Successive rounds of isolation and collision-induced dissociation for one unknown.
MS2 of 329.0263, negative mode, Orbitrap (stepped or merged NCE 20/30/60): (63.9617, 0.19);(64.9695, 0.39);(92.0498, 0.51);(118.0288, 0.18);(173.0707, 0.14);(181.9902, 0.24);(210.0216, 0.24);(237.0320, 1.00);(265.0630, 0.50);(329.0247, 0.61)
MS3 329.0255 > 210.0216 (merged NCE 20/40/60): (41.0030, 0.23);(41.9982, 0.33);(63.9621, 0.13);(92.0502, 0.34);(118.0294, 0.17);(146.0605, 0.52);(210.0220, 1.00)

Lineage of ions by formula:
C12H13N2O5S2- -(C3H5NO2S)-> C9H8NO3S-
{"adduct": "[M-H]-", "formula": "C12H14N2O5S2", "name": "N-cyclopropyl-4-(1,1-dioxido-3-oxo-2-isothiazolidinyl)benzenesulfonamide", "smiles": "O=C1CCS(=O)(=O)N1c1ccc(S(=O)(=O)NC2CC2)cc1"}
